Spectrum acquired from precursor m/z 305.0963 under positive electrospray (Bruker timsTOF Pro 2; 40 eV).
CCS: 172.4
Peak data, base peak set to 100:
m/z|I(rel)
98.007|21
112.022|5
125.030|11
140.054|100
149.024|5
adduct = [M+H]+
neutral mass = 304.0882
precursor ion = C15H17N2O3S+
fragments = 149.024 C8H5O3+, 140.054 C7H10NS+, 125.030 C6H7NS+
formula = C15H16N2O3S
rdbe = 9
groups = carboxylic acid; amide; benzene ring; thiazole
smiles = CCC(C)(NC(=O)c1ccc(C(=O)O)cc1)c1nccs1
